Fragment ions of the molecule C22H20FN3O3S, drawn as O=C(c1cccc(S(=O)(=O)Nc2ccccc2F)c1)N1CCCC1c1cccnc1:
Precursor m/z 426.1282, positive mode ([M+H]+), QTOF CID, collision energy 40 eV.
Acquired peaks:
(252.126 100);(224.108 37);(111.048 36);(426.129 11);(214.067 11);(147.092 8);(278.028 7);(222.092 6)
